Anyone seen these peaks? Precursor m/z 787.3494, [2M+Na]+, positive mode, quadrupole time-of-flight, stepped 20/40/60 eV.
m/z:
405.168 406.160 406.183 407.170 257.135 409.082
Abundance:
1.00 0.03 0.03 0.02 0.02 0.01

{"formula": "C21H23FN4O2"}
